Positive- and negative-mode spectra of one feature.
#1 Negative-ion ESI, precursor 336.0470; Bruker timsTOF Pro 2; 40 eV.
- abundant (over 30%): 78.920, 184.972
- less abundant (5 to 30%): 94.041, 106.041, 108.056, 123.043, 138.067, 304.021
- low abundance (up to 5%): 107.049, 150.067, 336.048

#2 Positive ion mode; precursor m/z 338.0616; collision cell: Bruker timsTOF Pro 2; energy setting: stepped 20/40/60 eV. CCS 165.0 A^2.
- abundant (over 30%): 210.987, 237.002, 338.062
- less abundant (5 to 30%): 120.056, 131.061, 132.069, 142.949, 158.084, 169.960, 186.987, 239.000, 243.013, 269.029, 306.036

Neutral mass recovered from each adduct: 337.0543 from 336.0470 as [M-H]-, 337.0543 from 338.0616 as [M+H]+.
formula: C13H16BrN5O
fragments: from the [M-H]- precursor, 184.972 C6H6BrN2-; 138.067 C6H8N3O-; 123.043 C5H5N3O-; 106.041 C5H4N3-; 78.920 Br-
smiles: COC1CC(c2ncn[nH]2)N(c2ccc(Br)c(C)n2)C1
name: 3-bromo-6-[(2S,4R)-4-methoxy-2-(1H-1,2,4-triazol-5-yl)pyrrolidin-1-yl]-2-methylpyridine
